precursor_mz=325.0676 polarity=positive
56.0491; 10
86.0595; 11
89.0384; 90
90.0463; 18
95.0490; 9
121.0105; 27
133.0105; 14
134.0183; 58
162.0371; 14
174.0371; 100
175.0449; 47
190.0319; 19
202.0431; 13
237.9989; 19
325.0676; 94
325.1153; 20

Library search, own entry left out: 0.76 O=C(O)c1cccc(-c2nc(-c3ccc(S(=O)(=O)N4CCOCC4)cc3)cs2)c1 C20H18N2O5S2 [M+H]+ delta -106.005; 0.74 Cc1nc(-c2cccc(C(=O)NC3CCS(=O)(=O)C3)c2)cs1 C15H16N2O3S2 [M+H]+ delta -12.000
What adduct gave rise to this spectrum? [M+H]+
Mass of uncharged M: 324.0602
What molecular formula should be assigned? C14H16N2O3S2
Neutral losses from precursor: C4H9NO (morpholine) to 237.9989
Annotated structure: Cc1nc(-c2ccc(S(=O)(=O)N3CCOCC3)cc2)cs1
Instrument: Orbitrap ID-X, MSn scans merged into one pseudo-MS2
Which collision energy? NCE 20/40/45/60 merged
